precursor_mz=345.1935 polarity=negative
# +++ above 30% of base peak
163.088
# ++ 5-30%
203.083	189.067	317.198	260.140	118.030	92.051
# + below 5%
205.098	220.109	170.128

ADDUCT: [M-H]-
FORMULA: C18H26N4O3
NEUTRAL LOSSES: CO (carbon monoxide) to 317.198
SMILES: CCNC(=O)c1cccc(NC(=O)CN2CCCNC(=O)C2CC)c1
INSTRUMENT: Bruker timsTOF Pro 2
COLLISION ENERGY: 40 eV
CCS: 190.4
